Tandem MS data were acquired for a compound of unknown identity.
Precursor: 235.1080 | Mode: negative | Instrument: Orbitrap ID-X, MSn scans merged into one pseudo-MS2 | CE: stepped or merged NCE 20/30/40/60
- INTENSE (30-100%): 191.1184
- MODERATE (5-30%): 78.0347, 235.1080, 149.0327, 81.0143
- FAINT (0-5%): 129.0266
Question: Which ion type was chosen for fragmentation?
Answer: [M-H]-
Question: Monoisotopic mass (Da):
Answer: 236.1161
Question: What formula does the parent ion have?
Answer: C12H15N2O3-
Question: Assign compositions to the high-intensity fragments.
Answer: 191.1184 C11H15N2O-; 78.0347 C5H4N-
Question: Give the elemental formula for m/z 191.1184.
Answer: C11H15N2O-
Question: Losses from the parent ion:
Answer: CO2 (carbon dioxide) to 191.1184
Question: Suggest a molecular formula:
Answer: C12H16N2O3
Question: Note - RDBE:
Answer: 6
Question: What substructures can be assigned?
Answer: carboxylic acid, amide, pyridine
Question: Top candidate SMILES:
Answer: CC(C)(C)CNC(=O)c1ccc(C(=O)O)nc1
